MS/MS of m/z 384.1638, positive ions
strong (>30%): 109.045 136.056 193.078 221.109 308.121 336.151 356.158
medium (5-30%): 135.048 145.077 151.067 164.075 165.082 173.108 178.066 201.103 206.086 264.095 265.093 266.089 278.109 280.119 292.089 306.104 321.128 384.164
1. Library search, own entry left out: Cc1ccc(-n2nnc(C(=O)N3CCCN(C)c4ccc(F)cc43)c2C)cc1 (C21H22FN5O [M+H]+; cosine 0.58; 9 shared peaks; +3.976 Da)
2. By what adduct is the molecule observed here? [M+H]+
3. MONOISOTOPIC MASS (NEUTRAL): 383.1558
4. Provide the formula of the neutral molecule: C20H19F2N5O
5. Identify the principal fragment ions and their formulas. 306.104 C18H13FN3O+, 193.078 C10H10FN2O+, 165.082 C9H10FN2+, 136.056 C8H7FN+, 109.045 C7H6F+
6. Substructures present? amide; aniline nitrogen; benzene ring; aryl fluoride
7. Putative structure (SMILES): Cc1cc(F)ccc1-n1cc(C(=O)N2CCCN(C)c3ccc(F)cc32)nn1
8. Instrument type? Bruker timsTOF Pro 2
9. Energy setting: 20/40/60 eV combined
10. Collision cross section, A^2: 188.2
